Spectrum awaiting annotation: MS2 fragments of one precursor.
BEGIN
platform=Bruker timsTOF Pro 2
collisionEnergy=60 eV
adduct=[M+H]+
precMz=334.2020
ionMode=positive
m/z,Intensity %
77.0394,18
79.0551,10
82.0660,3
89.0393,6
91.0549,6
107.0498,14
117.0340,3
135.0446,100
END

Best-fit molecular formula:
C19H27NO4
Molecular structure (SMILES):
O=C(O)c1cccc(CN2CCC(OCC3CCCCO3)CC2)c1
